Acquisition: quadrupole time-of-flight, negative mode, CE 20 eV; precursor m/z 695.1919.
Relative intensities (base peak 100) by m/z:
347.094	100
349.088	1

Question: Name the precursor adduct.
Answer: [2M-H]-
Question: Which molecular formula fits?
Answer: C14H16N6O3S
